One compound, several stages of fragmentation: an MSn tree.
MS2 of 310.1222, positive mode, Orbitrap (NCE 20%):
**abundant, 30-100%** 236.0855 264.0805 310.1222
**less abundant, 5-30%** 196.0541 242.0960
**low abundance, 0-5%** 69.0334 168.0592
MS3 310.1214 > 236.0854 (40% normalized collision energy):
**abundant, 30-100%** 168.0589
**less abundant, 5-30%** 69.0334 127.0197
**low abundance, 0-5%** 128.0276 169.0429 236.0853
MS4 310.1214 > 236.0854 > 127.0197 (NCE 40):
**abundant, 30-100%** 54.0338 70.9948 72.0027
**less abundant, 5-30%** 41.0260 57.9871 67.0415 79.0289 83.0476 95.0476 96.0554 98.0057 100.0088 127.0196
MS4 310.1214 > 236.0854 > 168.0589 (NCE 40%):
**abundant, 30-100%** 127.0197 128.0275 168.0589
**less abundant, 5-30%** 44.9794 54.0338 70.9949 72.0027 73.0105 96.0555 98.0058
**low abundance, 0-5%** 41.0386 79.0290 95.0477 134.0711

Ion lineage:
C14H20N3O3S+ -(C3H6O2)-> C11H14N3OS+ -(C7H9O)-> C4H5N3S+
C14H20N3O3S+ -(C3H6O2)-> C11H14N3OS+ -(C4H4O)-> C7H10N3S+
Q: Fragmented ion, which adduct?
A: [M+H]+
Q: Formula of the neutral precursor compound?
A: C14H19N3O3S
Q: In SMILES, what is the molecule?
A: CCOC(=O)C(CC)Sc1ccc(NC(=O)C2CC2)nn1
